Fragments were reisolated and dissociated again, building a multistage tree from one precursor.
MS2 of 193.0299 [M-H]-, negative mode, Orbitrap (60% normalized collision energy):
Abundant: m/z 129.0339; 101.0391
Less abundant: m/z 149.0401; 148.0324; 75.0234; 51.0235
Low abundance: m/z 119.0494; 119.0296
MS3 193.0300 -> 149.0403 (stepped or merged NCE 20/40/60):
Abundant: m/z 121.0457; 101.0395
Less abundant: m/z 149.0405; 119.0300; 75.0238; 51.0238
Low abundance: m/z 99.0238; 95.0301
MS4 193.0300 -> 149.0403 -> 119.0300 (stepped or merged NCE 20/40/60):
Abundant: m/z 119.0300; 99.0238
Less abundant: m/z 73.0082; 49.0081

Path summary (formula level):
C10H6FO3- -(CO2)-> C9H6FO- -(CH2O)-> C8H4F-
formula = C10H7FO3
smiles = O=C(O)Cc1coc2cc(F)ccc12
